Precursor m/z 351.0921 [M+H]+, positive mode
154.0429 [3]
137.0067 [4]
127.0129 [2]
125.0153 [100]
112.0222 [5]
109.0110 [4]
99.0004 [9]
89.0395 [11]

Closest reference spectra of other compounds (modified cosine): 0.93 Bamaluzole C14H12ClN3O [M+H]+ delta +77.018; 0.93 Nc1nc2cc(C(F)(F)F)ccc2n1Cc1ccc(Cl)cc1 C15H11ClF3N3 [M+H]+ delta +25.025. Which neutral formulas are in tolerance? C9H14F4N4O6 (-0.4 ppm), C10H22Cl2FN4O2P (+1.9 ppm), C17H19ClN2O2S (-2.2 ppm); 118 CHNOPSFCl formulas within 10 ppm. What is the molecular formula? C17H19ClN2O2S. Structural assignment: O=C(C)NC(CC(=O)N(C)Cc1cccc(Cl)c1)c1cccs1. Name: N-[(3-chlorophenyl)methyl]-3-acetamido-N-methyl-3-(thiophen-2-yl)propanamide. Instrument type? Bruker timsTOF Pro 2. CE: 60 eV. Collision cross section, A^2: 183.2.
